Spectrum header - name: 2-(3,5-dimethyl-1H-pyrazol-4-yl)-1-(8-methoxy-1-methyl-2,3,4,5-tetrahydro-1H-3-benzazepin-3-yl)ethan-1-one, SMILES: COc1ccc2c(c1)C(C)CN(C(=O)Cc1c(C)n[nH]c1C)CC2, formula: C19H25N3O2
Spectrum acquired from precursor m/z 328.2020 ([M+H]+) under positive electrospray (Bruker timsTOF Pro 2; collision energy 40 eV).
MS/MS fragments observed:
strong (>30%): 109.076 192.139
medium (5-30%): 175.112 163.112 135.081
weak (<5%): 160.089 137.071 328.203 105.071 121.065 150.092
